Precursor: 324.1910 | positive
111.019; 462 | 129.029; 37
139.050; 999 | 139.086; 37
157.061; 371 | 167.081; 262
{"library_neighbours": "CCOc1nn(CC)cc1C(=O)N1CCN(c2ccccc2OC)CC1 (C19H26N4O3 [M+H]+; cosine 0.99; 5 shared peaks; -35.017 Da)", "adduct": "[M+H]+", "formula": "C16H25N3O4", "precursor_ion": "C16H26N3O4+", "fragments": "167.081 C8H11N2O2+, 139.086 C7H11N2O+, 139.050 C6H7N2O2+", "smiles": "CCOC(=O)C1CCN(C(=O)c2cn(CC)nc2OCC)CC1", "instrument": "Orbitrap ID-X", "collision_energy": "NCE 60"}
